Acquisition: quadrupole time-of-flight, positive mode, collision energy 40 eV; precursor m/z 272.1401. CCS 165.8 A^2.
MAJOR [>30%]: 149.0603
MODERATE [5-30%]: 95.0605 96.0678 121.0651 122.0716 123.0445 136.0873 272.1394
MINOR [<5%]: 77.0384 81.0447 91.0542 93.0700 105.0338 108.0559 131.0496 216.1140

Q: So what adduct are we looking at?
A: [M+H]+
Q: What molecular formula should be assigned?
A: C15H17N3O2
Q: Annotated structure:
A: c1cc2c(cc1CN1CCn3ccnc3C1)OCCO2
